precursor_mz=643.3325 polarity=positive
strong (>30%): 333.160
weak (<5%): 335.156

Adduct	[2M+Na]+
Formula	C16H26N2O2S
Instrument	Bruker timsTOF Pro 2
Collision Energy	40 eV
Ccs	244.3
